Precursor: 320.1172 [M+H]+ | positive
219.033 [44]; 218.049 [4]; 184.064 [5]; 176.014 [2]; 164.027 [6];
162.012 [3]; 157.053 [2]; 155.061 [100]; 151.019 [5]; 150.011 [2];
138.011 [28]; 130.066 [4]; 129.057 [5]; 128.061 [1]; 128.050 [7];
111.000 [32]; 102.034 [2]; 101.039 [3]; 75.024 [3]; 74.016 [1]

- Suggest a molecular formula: C16H18ClN3O2
- Functional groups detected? amide; benzene ring; pyrazole; aryl chloride
- Which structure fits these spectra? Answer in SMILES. Cc1cn(-c2ccccc2Cl)nc1C(=O)NC1(C)CCOC1
- Instrument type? Bruker timsTOF Pro 2
- Energy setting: 60 eV
- CCS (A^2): 175.9
